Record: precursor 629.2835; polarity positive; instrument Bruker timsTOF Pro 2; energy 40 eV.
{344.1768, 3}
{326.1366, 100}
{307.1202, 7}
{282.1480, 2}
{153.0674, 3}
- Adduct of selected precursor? [2M+Na]+
- Neutral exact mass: 303.1471
- what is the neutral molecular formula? C17H21NO4
- Which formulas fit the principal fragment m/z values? 326.1366 C17H21NNaO4+
- Substructures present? carboxylic acid; amide; benzene ring; piperidine
- Translate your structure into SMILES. O=C(C1CCOC1)N1CCC(C(=O)O)(c2ccccc2)CC1
